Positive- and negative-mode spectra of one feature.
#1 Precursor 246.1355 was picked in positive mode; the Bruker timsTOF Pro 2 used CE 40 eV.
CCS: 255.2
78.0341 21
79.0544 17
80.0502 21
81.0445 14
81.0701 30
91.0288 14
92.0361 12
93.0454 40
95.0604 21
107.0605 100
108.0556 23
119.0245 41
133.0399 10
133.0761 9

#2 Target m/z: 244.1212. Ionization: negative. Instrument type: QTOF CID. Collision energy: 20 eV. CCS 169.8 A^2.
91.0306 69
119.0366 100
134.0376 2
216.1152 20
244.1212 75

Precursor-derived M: 245.1282 from 246.1355 as [M+H]+, 245.1285 from 244.1212 as [M-H]-.
Question: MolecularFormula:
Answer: C12H15N5O
Question: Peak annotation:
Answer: from the [M-H]- precursor, 119.0366 C5H3N4-
Question: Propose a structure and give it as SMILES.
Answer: O=C(NC1CCCCC1)c1ccc2nnnn2c1
